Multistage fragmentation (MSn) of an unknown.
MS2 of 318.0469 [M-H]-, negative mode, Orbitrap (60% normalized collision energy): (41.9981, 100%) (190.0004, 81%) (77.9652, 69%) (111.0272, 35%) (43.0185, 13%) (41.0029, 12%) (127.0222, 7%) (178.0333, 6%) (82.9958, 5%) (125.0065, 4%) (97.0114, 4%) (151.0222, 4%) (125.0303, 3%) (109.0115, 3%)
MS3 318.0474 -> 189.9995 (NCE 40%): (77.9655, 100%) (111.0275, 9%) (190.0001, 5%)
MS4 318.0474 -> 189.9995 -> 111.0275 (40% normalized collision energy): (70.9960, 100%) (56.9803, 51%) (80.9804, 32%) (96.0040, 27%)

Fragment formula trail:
C12H16NO5S2- -(C6H8O3)-> C6H8NO2S2- -(HNO2S)-> C6H7S-
- Empirical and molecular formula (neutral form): C12H17NO5S2
- Any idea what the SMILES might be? c1(C)sc(S(=O)(=O)NC(=O)CC2OCCCO2)cc1C
